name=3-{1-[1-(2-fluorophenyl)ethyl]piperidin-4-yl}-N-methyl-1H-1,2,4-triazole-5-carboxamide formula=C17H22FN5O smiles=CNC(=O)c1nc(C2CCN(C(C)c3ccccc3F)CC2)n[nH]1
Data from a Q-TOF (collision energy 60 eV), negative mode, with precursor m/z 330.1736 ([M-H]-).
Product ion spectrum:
peak_mz  I(rel)  assignment
94.041  32  C4H4N3-
108.056  2  C5H6N3-
117.046  4  C7H5N2-
149.084  4
151.063  100  C6H7N4O-
206.105  9  C9H12N5O-
Collision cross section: 189.3
